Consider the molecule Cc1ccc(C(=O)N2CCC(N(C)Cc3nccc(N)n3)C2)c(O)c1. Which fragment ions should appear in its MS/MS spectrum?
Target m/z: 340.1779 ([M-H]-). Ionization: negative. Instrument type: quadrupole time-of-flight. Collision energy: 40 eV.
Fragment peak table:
67.029 43
94.041 138
107.049 102
132.043 25
137.082 155
150.055 82
206.141 999
